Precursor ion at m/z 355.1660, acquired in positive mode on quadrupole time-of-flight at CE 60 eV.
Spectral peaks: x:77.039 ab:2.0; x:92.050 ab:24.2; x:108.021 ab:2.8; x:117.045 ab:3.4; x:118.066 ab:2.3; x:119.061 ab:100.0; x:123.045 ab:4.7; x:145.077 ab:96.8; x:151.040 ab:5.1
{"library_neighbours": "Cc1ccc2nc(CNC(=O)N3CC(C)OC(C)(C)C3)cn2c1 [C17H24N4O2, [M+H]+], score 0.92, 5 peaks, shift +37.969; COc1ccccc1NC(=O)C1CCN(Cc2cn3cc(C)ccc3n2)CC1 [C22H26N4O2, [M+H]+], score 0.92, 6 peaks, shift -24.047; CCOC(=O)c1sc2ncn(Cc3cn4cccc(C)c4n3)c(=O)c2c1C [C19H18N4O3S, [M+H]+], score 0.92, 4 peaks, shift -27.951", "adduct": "[M+H]+", "formula": "C20H22N2O4", "precursor_ion": "C20H23N2O4+", "groups": "ester; methoxy; benzene ring; pyridine; imidazole", "smiles": "COc1cc(C(=O)OCc2cn3cc(C)ccc3n2)ccc1OC(C)C", "name": "{6-methylimidazo[1,2-a]pyridin-2-yl}methyl 3-methoxy-4-(propan-2-yloxy)benzoate"}
